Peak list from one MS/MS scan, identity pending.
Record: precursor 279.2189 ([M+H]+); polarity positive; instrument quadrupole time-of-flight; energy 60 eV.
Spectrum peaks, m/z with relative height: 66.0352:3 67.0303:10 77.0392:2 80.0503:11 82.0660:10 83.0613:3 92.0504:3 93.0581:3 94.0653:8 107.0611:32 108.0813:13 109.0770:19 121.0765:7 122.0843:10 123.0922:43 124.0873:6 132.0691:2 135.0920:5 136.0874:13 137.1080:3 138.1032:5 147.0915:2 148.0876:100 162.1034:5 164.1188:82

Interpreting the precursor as [M+H]+ gives M = 279.2189 - 1.0073, i.e. 278.2116 Da.
Only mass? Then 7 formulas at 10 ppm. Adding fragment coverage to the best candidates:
C12H27FN4O2 -0.6 ppm, 4%
C13H31N2O2P -2.5 ppm, 3%
C15H26N4O +3.5 ppm, 100%
C8H23FN10 +9.0 ppm, 29%
Selected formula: C15H26N4O (error +3.5 ppm, RDBE 5).
Peak-by-peak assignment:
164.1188 C9H14N3+, loss of C6H13NO
148.0876 C8H10N3+, loss of C7H17NO
136.0874 C7H10N3+, loss of C8H17NO
123.0922 C7H11N2+, loss of C8H16N2O
109.0770 C6H9N2+, loss of C9H18N2O
108.0813 C7H10N+, loss of C8H17N3O
107.0611 C6H7N2+, loss of C9H20N2O
Identified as Cc1cc(C)nc(N(C)CCN2CCOC(C)(C)C2)n1 (molecular formula C15H26N4O).
